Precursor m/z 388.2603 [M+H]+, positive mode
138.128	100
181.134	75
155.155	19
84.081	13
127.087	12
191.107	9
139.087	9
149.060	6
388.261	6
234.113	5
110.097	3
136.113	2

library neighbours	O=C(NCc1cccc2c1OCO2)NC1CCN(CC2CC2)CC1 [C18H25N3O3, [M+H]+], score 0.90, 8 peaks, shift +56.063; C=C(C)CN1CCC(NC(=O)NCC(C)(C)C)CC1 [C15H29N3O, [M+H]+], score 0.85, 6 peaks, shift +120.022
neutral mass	387.2522
formula	C22H33N3O3
precursor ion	C22H34N3O3+
fragments	191.107 C12H15O2+; 181.134 C10H17N2O+; 155.155 C9H19N2+; 149.060 C9H9O2+; 139.087 C7H11N2O+; 138.128 C9H16N+; 127.087 C6H11N2O+; 84.081 C5H10N+
rdbe	8
smiles	CC(C)(CNC(=O)NC1CCN(CC2CC2)CC1)c1ccc2c(c1)OCCO2
name	3-[1-(cyclopropylmethyl)piperidin-4-yl]-1-[2-(2,3-dihydro-1,4-benzodioxin-6-yl)-2-methylpropyl]urea
instrument	Bruker timsTOF Pro 2
collision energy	40 eV
ccs	193.6
